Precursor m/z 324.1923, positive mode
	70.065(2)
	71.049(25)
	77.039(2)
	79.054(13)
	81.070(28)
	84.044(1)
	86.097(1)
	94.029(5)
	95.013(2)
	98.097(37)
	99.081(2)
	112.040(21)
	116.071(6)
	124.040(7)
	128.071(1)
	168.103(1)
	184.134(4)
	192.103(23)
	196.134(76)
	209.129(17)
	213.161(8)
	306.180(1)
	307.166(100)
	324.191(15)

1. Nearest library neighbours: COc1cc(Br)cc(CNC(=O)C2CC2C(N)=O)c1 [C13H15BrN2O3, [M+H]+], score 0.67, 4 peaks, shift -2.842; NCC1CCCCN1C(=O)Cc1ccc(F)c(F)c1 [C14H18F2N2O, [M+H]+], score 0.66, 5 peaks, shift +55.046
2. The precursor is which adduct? [M+H]+
3. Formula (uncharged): C16H25N3O4
4. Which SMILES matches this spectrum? NC(=O)C1CC1C(=O)NCCC1(CNC(=O)C2CCCO2)CC1
5. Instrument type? Bruker timsTOF Pro 2
6. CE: 20/40/60 eV combined
7. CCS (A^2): 182.3
